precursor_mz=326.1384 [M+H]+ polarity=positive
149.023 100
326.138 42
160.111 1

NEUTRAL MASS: 325.1314
CANDIDATE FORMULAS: C19H19NO4 (-0.9 ppm), C14H20ClN5O2 (+1.8 ppm), C11H21ClFN5O3 (-1.8 ppm), C12H25ClN3O3P (-3.3 ppm), C13H28NO2PS2 (+3.7 ppm); 25 CHNOPSFCl formulas within 5 ppm
FORMULA: C19H19NO4
FRAGMENTS: 149.023 C8H5O3+
SMILES: CN(CC1Cc2ccccc2CO1)C(=O)c1ccc2c(c1)OCO2
INSTRUMENT: Orbitrap ID-X
COLLISION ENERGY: NCE 20%
